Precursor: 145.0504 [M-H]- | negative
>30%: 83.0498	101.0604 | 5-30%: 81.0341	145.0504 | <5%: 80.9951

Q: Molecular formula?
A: C6H10O4
Q: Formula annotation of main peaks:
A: 101.0604 C5H9O2-; 83.0498 C5H7O-; 81.0341 C5H5O-
Q: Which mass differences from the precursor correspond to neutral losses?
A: CO2 (carbon dioxide) to 101.0604
Q: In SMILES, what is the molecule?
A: O=C(O)CCCCC(=O)O
Q: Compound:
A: adipic acid
Q: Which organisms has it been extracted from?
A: Homo sapiens, Arabidopsis thaliana
Q: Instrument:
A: Orbitrap ID-X
Q: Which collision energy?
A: NCE 30%
